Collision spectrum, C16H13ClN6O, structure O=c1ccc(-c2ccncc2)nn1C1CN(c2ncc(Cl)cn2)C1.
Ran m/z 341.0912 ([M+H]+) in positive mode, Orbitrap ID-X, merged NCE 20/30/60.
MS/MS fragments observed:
# m/z	intensità	assegnazione
341.0907	0.75	C16H14ClN6O+
200.0818	1.00	C11H10N3O+
173.0710	0.07
172.0869	0.05	C10H10N3+
170.0712	0.02	C10H8N3+
168.0322	0.08	C7H7ClN3+
160.0630	0.04
159.0551	0.02
147.0550	0.66
145.0757	0.26
143.0600	0.02
131.0601	0.02
131.0004	0.02
105.0444	0.03	C6H5N2+
